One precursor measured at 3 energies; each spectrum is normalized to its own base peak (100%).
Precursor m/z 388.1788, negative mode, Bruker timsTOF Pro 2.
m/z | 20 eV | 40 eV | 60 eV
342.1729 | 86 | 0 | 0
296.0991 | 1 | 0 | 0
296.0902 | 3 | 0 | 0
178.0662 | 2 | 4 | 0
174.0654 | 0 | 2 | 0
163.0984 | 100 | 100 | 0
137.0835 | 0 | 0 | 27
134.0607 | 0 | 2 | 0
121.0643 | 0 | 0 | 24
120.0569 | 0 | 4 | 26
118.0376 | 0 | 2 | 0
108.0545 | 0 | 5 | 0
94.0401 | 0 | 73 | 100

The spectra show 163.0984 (C8H11N4-) as the strongest signal at low energy, with 94.0401 (C4H4N3-) taking its place at high energy.
adduct: [M+HCOO]-
fragments: 342.1729 C18H21FN5O-, 163.0984 C8H11N4-, 137.0835 C6H9N4-, 120.0569 C6H6N3-, 94.0401 C4H4N3-
formula: C18H22FN5O
smiles: Cc1ccc(C(C)NC(=O)N2CCN(c3cccnn3)CC2)cc1F
